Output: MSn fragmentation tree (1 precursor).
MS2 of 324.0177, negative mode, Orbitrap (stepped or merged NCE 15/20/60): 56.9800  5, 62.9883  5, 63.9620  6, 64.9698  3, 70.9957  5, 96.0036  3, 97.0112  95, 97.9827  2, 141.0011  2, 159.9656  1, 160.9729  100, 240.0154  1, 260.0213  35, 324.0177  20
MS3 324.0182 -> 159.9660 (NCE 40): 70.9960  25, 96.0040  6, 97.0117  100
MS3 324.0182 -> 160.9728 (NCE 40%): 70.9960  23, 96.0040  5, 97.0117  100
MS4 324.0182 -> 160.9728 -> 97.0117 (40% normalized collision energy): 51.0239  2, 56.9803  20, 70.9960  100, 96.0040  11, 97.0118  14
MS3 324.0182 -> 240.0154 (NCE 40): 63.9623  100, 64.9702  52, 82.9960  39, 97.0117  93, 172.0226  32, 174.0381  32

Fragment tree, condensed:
C11H12F2NO4S2- -(C6H8F2NO2)-> C5H4O2S2-
C11H12F2NO4S2- -(CH2F2O2)-> C10H10NO2S2-
{"adduct": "[M-H]-", "formula": "C11H13F2NO4S2", "smiles": "Cc1ccsc1S(=O)(=O)N1CCC(C(=O)O)C(F)(F)C1"}
